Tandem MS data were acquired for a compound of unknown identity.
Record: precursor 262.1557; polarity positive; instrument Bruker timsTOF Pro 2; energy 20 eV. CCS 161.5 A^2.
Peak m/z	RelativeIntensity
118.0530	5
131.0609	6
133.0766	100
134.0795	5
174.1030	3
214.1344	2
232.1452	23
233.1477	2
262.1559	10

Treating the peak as [M+H]+ leaves a neutral of 262.1557 - 1.0073 = 261.1484 Da.
Exam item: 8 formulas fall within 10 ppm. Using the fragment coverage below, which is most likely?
C7H19N9S 0.0 ppm, 0%
C11H20FN3O3 -1.7 ppm, 0%
C14H19N3O2 +2.7 ppm, 95%
C9H20ClN7 +5.9 ppm, 0%
C7H16FN9O +8.6 ppm, 81%
Peak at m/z 214.1344: consistent with C13H16N3+ from C14H19N3O2, impossible for C7H16FN9O.
We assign C14H19N3O2, which fits the MS/MS peaks best (+2.7 ppm; RDBE = 7).
Formulas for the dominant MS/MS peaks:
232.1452 C13H18N3O+, loss of formaldehyde (CH2O)
133.0766 C8H9N2+, loss of C6H11NO2
131.0609 C8H7N2+, loss of C6H13NO2
118.0530 C7H6N2+, loss of C7H14NO2
Spectrum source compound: c1ccnc(C(NC(=O)C2(CC)COC2)C2CC2)n1, C14H19N3O2.
